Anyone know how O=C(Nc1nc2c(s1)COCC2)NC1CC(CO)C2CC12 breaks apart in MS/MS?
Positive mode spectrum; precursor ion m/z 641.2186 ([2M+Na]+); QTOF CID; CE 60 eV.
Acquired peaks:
- ≤ 5 %: 169.041; 176.069 [C8H11NNaO2+]
- 5–30 %: 150.086; 179.024
- > 30 %: 150.090 [C7H13NNaO+]
CCS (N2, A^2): 260.8
